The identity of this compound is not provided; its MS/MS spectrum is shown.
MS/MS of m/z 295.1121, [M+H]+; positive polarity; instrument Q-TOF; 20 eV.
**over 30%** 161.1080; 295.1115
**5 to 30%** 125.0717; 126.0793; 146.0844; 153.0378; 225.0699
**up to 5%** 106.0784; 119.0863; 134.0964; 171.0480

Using [M+H]+, the arithmetic 295.1121 - 1.0073 gives 294.1048 Da for M.
Mass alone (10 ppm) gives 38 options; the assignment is C14H18N2O3S, error +3.4 ppm, RDBE 7.
Main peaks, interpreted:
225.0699 C10H13N2O2S+, loss of C4H6O
153.0378 C8H9OS+, loss of C6H10N2O2
126.0793 C6H10N2O+, loss of C8H9O2S
125.0717 C6H9N2O+, loss of C8H10O2S
It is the C14H18N2O3S compound drawn as CCCc1nc(CS(=O)(=O)c2ccc(C)c(C)c2)no1.
